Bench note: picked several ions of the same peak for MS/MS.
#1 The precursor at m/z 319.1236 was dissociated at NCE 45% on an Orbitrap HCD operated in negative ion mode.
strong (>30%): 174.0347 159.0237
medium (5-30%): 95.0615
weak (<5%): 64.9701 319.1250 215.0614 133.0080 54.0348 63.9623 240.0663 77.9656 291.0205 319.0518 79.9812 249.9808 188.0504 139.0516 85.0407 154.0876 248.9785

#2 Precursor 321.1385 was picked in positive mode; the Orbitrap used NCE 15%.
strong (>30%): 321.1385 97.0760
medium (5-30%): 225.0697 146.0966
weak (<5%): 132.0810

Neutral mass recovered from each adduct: 320.1309 from 319.1236 as [M-H]-; 320.1312 from 321.1385 as [M+H]+.
{"formula": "C15H20N4O2S", "fragments": "from the [M+H]+ precursor, 225.0697 C10H13N2O2S+, 146.0966 C10H12N+, 132.0810 C9H10N+, 97.0760 C5H9N2+", "smiles": "Cc1nn(C)cc1S(=O)(=O)NCC1Cc2ccccc2CN1"}
